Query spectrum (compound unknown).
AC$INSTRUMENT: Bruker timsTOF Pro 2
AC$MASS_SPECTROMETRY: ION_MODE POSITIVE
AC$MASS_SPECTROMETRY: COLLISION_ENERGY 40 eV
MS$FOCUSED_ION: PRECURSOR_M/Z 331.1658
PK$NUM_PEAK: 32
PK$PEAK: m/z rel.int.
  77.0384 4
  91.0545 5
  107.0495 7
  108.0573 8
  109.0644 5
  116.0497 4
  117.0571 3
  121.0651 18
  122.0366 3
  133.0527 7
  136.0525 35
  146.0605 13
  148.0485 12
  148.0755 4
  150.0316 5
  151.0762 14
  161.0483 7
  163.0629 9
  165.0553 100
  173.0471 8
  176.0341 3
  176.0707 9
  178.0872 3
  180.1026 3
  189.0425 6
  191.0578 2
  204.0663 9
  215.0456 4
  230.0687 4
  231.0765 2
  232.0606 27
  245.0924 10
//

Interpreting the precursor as [M+H]+ gives M = 331.1658 - 1.0073, i.e. 330.1585 Da.
The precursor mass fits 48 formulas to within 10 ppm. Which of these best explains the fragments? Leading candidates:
C18H22N2O4 +1.7 ppm, 99%
C12H23N6O3P +4.8 ppm, 89%
C11H19FN8O3 +6.4 ppm, 92%
Formula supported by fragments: C18H22N2O4, +1.7 ppm, RDBE 9.
Explaining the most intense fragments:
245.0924 C13H13N2O3+, loss of C5H10O
232.0606 C12H10NO4+, loss of C6H13N
176.0707 C10H10NO2+, loss of C8H13NO2
163.0629 C9H9NO2+, loss of C9H14NO2
146.0605 C9H8NO+, loss of C9H15NO3
136.0525 C8H8O2+, loss of C10H15N2O2
121.0651 C8H9O+, loss of C10H14N2O3
Substructure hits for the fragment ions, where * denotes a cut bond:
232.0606 *C(=O)c1cc(-c2cc(OC)ccc2OC)on1
136.0525 *c1cc(OC)ccc1OC
The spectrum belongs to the C18H22N2O4 compound COc1ccc(OC)c(-c2cc(C(=O)N(C)C3CCCC3)no2)c1.
